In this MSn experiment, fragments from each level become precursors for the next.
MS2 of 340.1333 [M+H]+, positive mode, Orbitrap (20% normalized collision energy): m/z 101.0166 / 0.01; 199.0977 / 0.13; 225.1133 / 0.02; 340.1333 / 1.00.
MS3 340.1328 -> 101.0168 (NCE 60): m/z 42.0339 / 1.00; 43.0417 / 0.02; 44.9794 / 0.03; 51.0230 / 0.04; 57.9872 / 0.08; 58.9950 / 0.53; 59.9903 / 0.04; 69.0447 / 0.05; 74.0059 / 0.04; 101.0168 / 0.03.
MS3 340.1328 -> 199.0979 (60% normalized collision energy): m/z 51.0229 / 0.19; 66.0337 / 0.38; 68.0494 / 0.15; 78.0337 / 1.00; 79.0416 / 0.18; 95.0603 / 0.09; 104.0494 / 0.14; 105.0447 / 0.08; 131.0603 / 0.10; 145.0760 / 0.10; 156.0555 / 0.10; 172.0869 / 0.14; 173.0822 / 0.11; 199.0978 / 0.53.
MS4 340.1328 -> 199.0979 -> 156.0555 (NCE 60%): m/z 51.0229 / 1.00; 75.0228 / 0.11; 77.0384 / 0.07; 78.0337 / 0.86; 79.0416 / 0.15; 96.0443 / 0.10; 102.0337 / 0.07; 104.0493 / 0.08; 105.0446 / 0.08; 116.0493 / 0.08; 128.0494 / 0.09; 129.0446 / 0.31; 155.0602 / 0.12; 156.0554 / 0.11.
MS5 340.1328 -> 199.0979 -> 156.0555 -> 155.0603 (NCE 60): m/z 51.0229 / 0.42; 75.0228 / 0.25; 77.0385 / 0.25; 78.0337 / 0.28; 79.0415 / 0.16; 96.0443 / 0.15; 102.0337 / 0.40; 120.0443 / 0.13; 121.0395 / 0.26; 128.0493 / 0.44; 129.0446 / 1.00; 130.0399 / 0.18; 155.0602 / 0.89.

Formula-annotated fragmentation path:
C16H18N7S+ -(C13H13N5)-> C3H5N2S+
C16H18N7S+ -(C5H7N3S)-> C11H11N4+ -(C2H5N)-> C9H6N3+
1. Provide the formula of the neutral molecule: C16H17N7S
2. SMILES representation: Cc1nsc(N2CCN(c3ccc(-c4cccnc4)nn3)CC2)n1
